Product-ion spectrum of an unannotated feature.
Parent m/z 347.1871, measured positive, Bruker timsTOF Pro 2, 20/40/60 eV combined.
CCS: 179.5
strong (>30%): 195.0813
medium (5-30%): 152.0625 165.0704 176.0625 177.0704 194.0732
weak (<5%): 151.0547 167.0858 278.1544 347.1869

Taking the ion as [M+H]+, the neutral mass is 347.1871 - 1.0073 = 346.1798 Da.
10 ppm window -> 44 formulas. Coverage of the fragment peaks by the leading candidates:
C21H22N4O +1.3 ppm, 100%
C9H25F2N8O2P -2.3 ppm, 95%
C11H20F2N10O +2.5 ppm, 97%
The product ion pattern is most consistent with C21H22N4O (mass error +1.3 ppm, RDBE 13).
Can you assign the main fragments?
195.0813 C14H11O+, loss of C7H12N4
177.0704 C14H9+, loss of C7H14N4O
176.0625 C14H8+, loss of C7H15N4O
167.0858 C13H11+, loss of C8H12N4O
165.0704 C13H9+, loss of C8H14N4O
Each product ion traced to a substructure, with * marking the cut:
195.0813 *C(=O)c1ccccc1Cc1ccccc1
167.0858 *c1ccccc1Cc1ccccc1
165.0704 *c1ccccc1Cc1ccccc1
The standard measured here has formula C21H22N4O and structure c1ccccc1Cc1ccccc1C(=O)N1CCC(n2ccnn2)CC1.
